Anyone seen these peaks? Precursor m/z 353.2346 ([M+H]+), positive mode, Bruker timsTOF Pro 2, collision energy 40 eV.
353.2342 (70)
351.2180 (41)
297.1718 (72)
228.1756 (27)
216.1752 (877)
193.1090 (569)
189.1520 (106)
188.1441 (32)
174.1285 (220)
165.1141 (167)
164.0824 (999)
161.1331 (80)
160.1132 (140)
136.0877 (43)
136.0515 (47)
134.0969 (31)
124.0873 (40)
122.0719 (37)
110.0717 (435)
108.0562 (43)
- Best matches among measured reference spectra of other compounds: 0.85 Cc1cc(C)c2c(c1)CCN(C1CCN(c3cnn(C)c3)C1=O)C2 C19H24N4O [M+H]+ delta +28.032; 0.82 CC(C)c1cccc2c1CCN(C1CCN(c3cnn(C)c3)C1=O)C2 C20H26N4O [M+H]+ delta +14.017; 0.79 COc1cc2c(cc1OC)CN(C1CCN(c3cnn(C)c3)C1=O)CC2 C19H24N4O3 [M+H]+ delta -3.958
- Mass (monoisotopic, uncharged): 352.2263
- Candidate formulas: C19H33N2O2P (-1.8 ppm), C20H33ClN2O (-2.3 ppm), C21H28N4O (+2.9 ppm); 26 CHNOPSFCl formulas within 10 ppm
- What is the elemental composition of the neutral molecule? C21H28N4O
- For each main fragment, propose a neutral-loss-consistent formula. 216.1752 C15H22N+; 193.1090 C9H13N4O+; 174.1285 C12H16N+; 164.0824 C8H10N3O+; 110.0717 C5H8N3+
- What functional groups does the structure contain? lactam; tertiary amine; benzene ring; pyrazole
- Structure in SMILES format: c12ccc(C(C)(C)C)cc1CN(C1CCN(c3cnn(C)c3)C1=O)CC2
